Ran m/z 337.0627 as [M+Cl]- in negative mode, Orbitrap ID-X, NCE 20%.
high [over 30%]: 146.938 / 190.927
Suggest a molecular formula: C15H15ClN4O
